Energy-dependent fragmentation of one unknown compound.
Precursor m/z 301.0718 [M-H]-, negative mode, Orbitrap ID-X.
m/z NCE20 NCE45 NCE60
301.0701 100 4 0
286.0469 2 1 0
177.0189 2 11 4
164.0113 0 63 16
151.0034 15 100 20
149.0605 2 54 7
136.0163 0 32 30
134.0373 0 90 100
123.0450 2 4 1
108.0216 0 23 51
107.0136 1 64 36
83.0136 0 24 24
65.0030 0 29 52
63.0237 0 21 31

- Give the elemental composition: C16H14O6
- Class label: Flavonoids / O-methylated flavonoids
- Record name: Homoeriodictyol
- Compound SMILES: O1c2cc(O)cc(O)c2C(=O)CC1c1ccc(O)c(OC)c1
